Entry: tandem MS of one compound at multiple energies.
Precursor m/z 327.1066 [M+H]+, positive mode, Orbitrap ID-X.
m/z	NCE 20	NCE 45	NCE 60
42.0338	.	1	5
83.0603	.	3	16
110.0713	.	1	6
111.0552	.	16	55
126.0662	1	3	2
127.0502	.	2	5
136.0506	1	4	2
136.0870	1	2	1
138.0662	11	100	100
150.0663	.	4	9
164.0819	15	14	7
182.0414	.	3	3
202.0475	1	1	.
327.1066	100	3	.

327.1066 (C14H14F3N4O2+) is most intense at low collision energy but is overtaken by 138.0662 (C6H8N3O+) at high collision energy.
1. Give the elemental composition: C14H13F3N4O2
2. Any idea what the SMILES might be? Cn1ccnc(N2CC(Oc3ccnc(C(F)(F)F)c3)C2)c1=O
